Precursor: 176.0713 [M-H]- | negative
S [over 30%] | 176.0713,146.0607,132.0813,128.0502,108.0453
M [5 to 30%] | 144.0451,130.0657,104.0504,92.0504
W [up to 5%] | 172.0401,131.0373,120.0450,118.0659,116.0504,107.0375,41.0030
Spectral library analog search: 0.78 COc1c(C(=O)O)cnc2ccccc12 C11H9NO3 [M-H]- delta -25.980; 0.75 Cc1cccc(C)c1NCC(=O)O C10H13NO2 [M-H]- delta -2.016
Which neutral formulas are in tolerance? C10H11NO2 (-2.3 ppm), C5H12ClN5 (+2.6 ppm)
Give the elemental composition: C10H11NO2
Fragment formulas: 146.0607 C9H8NO-, 132.0813 C9H10N-, 130.0657 C9H8N-, 128.0502 C9H6N-, 108.0453 C6H6NO-
Equivalents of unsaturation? 6
Structure, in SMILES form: O=C(O)c1ccnc2c1CCCC2
MS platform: Orbitrap ID-X, MSn scans merged into one pseudo-MS2
Energy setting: stepped or merged NCE 20/30/40/60
